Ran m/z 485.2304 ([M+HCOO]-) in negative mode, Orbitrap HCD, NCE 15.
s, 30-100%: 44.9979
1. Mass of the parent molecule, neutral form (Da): 440.2325
2. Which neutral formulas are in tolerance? C19H38Cl2N4O3 (+0.2 ppm), C26H28N6O (-0.6 ppm), C21H28F4N6 (+2.4 ppm); 54 CHNOPSFCl formulas within 5 ppm
3. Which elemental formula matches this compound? C26H28N6O
4. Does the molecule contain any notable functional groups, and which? amide, benzene ring
5. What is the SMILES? Cc1nnc2ccc(N3CCCN(C(=O)CC(c4ccccc4)c4ccccc4)CC3)nn12
